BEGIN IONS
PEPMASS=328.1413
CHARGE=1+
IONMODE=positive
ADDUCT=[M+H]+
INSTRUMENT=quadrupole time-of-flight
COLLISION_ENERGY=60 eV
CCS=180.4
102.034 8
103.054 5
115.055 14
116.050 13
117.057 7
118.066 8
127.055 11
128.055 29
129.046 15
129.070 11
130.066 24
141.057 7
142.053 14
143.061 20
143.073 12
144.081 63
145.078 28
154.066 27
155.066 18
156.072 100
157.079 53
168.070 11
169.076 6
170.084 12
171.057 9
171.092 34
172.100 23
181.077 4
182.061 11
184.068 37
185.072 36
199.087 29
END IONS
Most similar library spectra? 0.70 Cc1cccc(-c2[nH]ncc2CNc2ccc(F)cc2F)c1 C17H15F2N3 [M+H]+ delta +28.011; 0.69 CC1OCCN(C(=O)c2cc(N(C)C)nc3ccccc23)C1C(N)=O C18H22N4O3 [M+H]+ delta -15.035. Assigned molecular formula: C16H17N5O3. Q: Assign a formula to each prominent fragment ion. 199.087 C12H11N2O+; 185.072 C11H9N2O+; 171.092 C11H11N2+; 145.078 C9H9N2+; 144.081 C10H10N+. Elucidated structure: COC(=O)c1c(NC(=O)C(C)n2cncn2)c2ccccc2n1C.
